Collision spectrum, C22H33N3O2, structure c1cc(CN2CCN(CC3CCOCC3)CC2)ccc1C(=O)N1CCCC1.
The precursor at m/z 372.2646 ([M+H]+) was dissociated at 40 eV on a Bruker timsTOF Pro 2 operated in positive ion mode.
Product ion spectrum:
Ion m/z: 83.087 151.087 203.119 220.145 372.265
Int.: 2 17 100 6 5
assignment: [C6H11+] - [C12H15N2O+] - [C22H34N3O2+]
